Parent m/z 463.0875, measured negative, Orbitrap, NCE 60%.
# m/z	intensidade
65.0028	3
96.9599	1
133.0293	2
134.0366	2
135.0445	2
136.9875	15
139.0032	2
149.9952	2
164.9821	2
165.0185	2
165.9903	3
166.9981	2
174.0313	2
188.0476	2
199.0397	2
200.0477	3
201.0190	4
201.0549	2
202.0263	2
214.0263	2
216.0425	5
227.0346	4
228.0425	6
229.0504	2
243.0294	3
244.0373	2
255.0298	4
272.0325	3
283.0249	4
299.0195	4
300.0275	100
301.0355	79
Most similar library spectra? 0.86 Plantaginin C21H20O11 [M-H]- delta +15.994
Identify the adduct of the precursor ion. [M-H]-
Possible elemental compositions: C18H15ClF6N6 (-0.7 ppm), C21H20O12 (-1.5 ppm), C23H23ClF2N2S2 (-2.5 ppm); 208 CHNOPSFCl formulas within 5 ppm
Formula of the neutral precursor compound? C21H20O12
Identify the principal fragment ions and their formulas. 301.0355 C15H9O7-, 300.0275 C15H8O7-, 299.0195 C15H7O7-, 283.0249 C15H7O6-, 255.0298 C14H7O5-, 201.0190 C11H5O4-, 65.0028 C4HO-
Chemical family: Phenylpropanoids and polyketides / Flavonoids
To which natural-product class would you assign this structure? Shikimates and Phenylpropanoids / Flavonoids
Top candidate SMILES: O=c1cc(-c2ccc(O)c(O)c2)oc2cc(OC3OC(CO)C(O)C(O)C3O)c(O)c(O)c12
Which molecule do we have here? 6-Hydroxyluteolin 7-glucoside
Which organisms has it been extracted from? Globularia alypum, Salvia rosmarinus, Salvia officinalis
